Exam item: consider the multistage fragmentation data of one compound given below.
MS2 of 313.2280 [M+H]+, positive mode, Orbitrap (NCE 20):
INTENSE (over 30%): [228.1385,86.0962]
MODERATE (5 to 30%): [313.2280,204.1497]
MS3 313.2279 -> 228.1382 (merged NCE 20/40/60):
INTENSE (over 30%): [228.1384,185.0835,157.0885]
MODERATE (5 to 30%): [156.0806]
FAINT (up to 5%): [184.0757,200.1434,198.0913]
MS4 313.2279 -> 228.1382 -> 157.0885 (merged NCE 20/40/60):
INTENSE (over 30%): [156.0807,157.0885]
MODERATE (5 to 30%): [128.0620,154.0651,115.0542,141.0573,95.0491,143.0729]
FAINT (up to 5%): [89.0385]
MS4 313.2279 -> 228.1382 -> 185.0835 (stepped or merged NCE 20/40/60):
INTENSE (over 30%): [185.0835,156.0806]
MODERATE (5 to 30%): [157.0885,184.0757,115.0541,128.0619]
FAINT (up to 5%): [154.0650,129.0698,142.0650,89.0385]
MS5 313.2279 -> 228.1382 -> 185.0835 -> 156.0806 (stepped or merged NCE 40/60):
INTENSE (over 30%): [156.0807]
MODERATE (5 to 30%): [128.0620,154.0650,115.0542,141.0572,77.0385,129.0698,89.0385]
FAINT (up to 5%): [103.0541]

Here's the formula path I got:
C20H29N2O+ -(C5H11N)-> C15H18NO+ -(C4H7O)-> C11H11N+
C20H29N2O+ -(C5H11N)-> C15H18NO+ -(C3H7)-> C12H11NO+ -(CHO)-> C11H10N+
Candidate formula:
C20H28N2O
Write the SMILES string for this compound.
CCCCc1ccc2[nH]c(C)c(CN3CCCCC3)c(=O)c2c1
Title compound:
6-butyl-2-methyl-3-(1-piperidinylmethyl)-4-quinolinol
